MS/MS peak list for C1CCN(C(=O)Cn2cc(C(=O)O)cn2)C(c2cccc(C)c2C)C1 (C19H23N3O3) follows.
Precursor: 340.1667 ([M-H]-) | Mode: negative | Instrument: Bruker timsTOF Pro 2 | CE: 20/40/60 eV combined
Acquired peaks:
ions <- data.frame(Mz = c(158.064, 185.024, 211.089, 214.123, 296.176, 297.166, 340.169),
  height = c(93, 106, 77, 531, 999, 125, 645))
